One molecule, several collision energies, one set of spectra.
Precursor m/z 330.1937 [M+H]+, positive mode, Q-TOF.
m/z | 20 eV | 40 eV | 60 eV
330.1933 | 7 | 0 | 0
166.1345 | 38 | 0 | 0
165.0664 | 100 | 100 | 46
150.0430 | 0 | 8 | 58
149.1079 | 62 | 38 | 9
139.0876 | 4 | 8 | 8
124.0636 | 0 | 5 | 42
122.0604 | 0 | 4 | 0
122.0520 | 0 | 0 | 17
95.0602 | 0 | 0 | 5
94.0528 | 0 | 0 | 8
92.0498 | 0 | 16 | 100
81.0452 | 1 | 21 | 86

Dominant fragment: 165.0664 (C8H9N2O2+) at low energy, 92.0498 (C6H6N+) at high energy.
Formula	C17H23N5O2
Smiles	COc1ccc(C)nc1NC(=O)NCc1ccn(C2CCCC2)n1
